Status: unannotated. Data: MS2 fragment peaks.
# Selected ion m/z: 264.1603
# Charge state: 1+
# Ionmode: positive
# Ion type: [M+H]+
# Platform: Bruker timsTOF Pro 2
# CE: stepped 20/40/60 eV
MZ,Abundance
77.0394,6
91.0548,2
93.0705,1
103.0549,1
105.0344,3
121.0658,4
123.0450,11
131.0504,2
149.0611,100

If [M+H]+ is correct, the neutral compound is 264.1603 - 1.0073 = 263.1530 Da.
Formula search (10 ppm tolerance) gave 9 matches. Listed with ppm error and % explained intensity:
C8H21N7OS +0.7 ppm, 77%
C15H21NO3 +3.3 ppm, 100%
C13H18FN5 -6.1 ppm, 8%
C10H22ClN5O +6.6 ppm, 76%
C8H18FN7O2 +9.2 ppm, 79%
The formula C15H21NO3 best accounts for the observed fragments, at +3.3 ppm and RDBE 6.
Fragment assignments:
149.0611 C9H9O2+, loss of C6H13NO
123.0450 C7H7O2+, loss of C8H15NO
121.0658 C8H9O+, loss of C7H13NO2
105.0344 C7H5O+, loss of C8H17NO2
77.0394 C6H5+, loss of C9H17NO3; phenyl
Annotation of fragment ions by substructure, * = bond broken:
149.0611 *Cc1ccc2c(c1)OCCO2
So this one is 2-{[(2,3-dihydro-1,4-benzodioxin-6-yl)methyl]amino}cyclohexan-1-ol, C15H21NO3, with SMILES OC1CCCCC1NCc1ccc2c(c1)OCCO2.
